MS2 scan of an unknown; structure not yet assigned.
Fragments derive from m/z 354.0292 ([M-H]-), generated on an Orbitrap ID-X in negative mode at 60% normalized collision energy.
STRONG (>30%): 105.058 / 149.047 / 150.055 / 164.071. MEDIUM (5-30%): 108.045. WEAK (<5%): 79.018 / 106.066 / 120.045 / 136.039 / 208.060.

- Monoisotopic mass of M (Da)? 355.0378
- Identify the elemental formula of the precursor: C16H14Cl2NO4-
- Key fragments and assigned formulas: 164.071 C9H10NO2-; 150.055 C8H8NO2-; 149.047 C8H7NO2-
- Ion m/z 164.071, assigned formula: C9H10NO2-
- What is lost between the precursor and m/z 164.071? C7H4Cl2O2
- Top-ranked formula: C16H15Cl2NO4
- Double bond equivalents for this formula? 9
- Which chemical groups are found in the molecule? carboxylic acid, ester, methoxy, benzene ring, aryl chloride
- Structure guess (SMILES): C1(c2cccc(Cl)c2Cl)C(C(=O)O)=C(C)NC(C)=C1C(=O)OC
